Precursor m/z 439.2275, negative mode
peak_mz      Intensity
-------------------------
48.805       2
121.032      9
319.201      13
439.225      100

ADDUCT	[M-H]-
FORMULA	C22H36N2O5S
FRAGMENTS	121.032 C4H9O2S-
NAME	tirofiban
SMILES	CCCCS(=O)(=O)NC(Cc1ccc(OCCCCC2CCNCC2)cc1)C(=O)O
INSTRUMENT	Orbitrap ID-X
COLLISION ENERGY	20% (normalized)
